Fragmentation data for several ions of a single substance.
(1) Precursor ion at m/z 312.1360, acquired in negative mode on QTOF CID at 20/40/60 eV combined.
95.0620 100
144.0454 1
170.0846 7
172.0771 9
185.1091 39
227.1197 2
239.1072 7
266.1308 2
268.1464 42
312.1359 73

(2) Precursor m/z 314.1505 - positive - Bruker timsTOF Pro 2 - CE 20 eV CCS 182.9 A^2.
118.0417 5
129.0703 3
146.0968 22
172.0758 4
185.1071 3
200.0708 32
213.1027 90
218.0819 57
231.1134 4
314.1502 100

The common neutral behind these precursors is 313.1433 from 312.1360 as [M-H]-, 313.1432 from 314.1505 as [M+H]+.
Question: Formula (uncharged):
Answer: C17H19N3O3
Question: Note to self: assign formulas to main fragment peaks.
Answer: from the [M-H]- precursor, 268.1464 C16H18N3O-; 185.1091 C12H13N2-; 172.0771 C11H10NO-; 95.0620 C5H7N2-
Question: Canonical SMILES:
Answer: Cc1cc(C)n(Cc2ccc(C(=O)NC3(C(=O)O)CC3)cc2)n1
